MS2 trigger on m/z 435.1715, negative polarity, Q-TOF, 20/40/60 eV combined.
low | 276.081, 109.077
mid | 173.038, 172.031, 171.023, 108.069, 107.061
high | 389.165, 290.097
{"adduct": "[M+HCOO]-", "neutral_mass": "390.1726", "formula": "C19H26N4O3S", "neutral_losses": "CH2O2 (formic acid from the adduct) to 389.165", "rdbe": "9", "smiles": "Cc1nn(CC(=O)NC(C)(C)C)c(C)c1S(=O)(=O)N1CCc2ccccc21"}
